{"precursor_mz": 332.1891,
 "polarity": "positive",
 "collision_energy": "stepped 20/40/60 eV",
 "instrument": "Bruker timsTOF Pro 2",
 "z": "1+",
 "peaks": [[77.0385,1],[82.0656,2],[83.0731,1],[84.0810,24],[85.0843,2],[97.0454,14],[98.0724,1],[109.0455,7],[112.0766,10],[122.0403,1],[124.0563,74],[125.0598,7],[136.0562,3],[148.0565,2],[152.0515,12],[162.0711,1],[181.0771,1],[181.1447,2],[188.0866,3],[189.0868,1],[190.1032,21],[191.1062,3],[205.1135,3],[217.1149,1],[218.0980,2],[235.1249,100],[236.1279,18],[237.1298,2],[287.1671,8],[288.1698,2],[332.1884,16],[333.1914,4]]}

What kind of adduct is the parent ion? [M+H]+. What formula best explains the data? C17H22FN5O. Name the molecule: 2-{2-[(3,5-dimethyl-1H-1,2,4-triazol-1-yl)methyl]pyrrolidin-1-yl}-2-(4-fluorophenyl)acetamide. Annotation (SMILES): c1cc(F)ccc1C(C(N)=O)N1CCCC1Cn1nc(C)nc1C.
